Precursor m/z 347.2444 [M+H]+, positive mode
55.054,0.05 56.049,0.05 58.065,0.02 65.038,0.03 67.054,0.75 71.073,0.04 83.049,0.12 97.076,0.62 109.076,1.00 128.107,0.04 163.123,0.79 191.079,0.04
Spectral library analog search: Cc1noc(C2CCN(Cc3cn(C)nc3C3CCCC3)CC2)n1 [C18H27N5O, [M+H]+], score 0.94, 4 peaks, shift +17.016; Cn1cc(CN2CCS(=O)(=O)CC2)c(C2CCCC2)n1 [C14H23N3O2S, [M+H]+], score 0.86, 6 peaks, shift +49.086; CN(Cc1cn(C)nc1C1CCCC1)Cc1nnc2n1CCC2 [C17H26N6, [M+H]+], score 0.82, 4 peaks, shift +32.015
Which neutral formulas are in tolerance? C19H30N4O2 (+0.7 ppm), C19H38OS2 (+2.1 ppm), C16H31FN4O3 (-2.6 ppm), C14H30F4N4O (+4.5 ppm), C18H34O6 (+4.6 ppm); 10 CHNOPSFCl formulas within 5 ppm
What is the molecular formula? C19H30N4O2
Fragmentation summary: 163.123 C10H15N2+, 109.076 C6H9N2+, 67.054 C5H7+
Chemical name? 1-[(3-cyclopentyl-1-methyl-1H-pyrazol-4-yl)methyl]-4-(oxolane-2-carbonyl)piperazine
Putative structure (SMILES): Cn1cc(CN2CCN(C(=O)C3CCCO3)CC2)c(C2CCCC2)n1
Which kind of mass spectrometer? Orbitrap ID-X
CE: NCE 60%
